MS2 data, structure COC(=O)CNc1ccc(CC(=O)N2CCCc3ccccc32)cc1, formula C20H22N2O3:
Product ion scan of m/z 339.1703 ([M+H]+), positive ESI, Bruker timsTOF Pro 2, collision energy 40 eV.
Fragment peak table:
strong (>30%): 118.066 [C8H8N+] 178.087 [C10H12NO2+]
medium (5-30%): 106.066 [C7H8N+] 134.097 [C9H12N+] 146.061 [C9H8NO+] 279.150 [C18H19N2O+]
weak (<5%): 91.055 [C7H7+]
CCS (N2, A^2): 188.1
